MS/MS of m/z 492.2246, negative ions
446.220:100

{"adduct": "[M+HCOO]-", "neutral_mass": "447.2270", "formula": "C25H29N5O3", "smiles": "O=C(Nc1cccc(C(=O)N2CCCC(CN3CCOCC3)C2)c1)c1ccc2nc[nH]c2c1", "instrument": "Orbitrap ID-X", "collision_energy": "NCE 20"}
